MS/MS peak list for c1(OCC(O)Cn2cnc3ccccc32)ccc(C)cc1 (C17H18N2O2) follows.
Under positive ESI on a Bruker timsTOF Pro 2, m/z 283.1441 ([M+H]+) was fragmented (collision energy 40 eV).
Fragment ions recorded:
Ion m/z,height,assignment
81.0451,35,
91.0546,17,C7H7+
93.0701,5,C7H9+
119.0607,56,C7H7N2+
121.0651,6,C8H9O+
123.0919,9,
131.0609,62,C8H7N2+
132.0687,100,C8H8N2+
159.0923,32,C10H11N2+
175.0870,7,C10H11N2O+
CCS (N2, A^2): 168.5
